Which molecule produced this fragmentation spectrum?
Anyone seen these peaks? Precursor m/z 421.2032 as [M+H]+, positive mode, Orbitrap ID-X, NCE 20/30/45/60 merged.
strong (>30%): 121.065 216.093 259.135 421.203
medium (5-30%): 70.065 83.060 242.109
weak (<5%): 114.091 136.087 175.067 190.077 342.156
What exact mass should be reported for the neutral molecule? 420.1962
Which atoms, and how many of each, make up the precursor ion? C24H26FN4O2+
Q: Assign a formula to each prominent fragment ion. 259.135 C14H16FN4+; 242.109 C14H13FN3+; 216.093 C12H11FN3+; 175.067 C10H8FN2+; 136.087 C7H10N3+; 121.065 C8H9O+; 83.060 C4H7N2+; 70.065 C4H8N+
Which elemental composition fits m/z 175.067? C10H8FN2+
Fragment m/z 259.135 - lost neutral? C10H10O2
Which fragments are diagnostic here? 121.065 = methoxybenzyl
Based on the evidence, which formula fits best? C24H25FN4O2
How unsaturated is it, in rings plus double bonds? 14
Key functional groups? amide; methoxy; aniline nitrogen; benzene ring; piperazine; aryl fluoride
Identify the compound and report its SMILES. COc1ccc(CCC(=O)N2CCN(c3ccc(-c4ccc(F)cc4)nn3)CC2)cc1
